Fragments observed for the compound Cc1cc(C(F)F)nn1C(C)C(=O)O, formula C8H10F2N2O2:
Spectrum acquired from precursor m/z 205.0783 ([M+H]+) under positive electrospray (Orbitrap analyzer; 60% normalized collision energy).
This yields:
65.0382 (6), 92.0491 (10, C6H6N+), 98.0397 (9, C5H5FN+), 109.0757 (9, C6H9N2+), 113.0507 (42, C5H6FN2+), 119.0601 (14, C7H7N2+), 139.0664 (100, C7H8FN2+), 159.0727 (6, C7H9F2N2+)
